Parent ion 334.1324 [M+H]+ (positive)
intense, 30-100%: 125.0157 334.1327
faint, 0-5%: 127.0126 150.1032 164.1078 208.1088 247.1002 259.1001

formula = C17H20ClN3O2
diagnostic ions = 125.0157 = chlorobenzyl
smiles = Cn1cc(C2CCN(C(=O)COCc3ccccc3Cl)C2)cn1
instrument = Bruker timsTOF Pro 2
collision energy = 20 eV
ccs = 177.6
